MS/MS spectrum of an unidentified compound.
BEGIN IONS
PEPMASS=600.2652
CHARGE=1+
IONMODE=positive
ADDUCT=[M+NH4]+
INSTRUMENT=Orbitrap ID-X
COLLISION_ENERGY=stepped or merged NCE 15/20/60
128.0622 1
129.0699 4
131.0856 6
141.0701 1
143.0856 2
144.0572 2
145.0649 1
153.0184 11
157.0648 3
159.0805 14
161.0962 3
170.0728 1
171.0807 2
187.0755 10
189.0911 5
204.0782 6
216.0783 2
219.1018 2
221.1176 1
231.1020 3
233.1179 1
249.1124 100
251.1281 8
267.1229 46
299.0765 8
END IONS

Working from [M+NH4]+: M = 600.2652 - 18.0338 = 582.2314 Da.
How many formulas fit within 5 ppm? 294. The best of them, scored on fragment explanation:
C24H34F4N4O8 +0.2 ppm, 100%
C28H38O13 +0.2 ppm, 100%
C31H41Cl2FO5 -0.2 ppm, 100%
C23H35N8O8P -0.3 ppm, 100%
C22H31FN10O8 +0.6 ppm, 100%
Equal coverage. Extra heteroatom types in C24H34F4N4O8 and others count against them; C28H38O13 stands (+0.2 ppm, RDBE 10).
Diagnostic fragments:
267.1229 C14H19O5+, loss of C14H23NO8
251.1281 C14H19O4+, loss of C14H23NO9
249.1124 C14H17O4+, loss of C14H25NO9
187.0755 C12H11O2+, loss of C16H31NO11
159.0805 C11H11O+, loss of C17H31NO12
Structural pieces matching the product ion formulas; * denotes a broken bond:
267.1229 *OCC1C(CO)Cc2cc(OC)c(O)c(OC)c2C1*
251.1281 *CC1C(CO)Cc2cc(OC)c(O)c(OC)c2C1*
249.1124 *CC1C(CO)Cc2cc(OC)c(O)c(OC)c2C1*
Compound: (-)-Lyoniresinol 9'-O-glucoside. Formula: C28H38O13. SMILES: COc1cc(C2c3c(cc(OC)c(O)c3OC)CC(CO)C2COC2OC(CO)C(O)C(O)C2O)cc(OC)c1O.
Metabolite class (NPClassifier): Shikimates and Phenylpropanoids > Lignans > Arylnaphthalene and aryltetralin lignans
In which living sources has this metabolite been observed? Acanthus ilicifolius, Cordiera sessilis, Chaenomeles sinensis and others
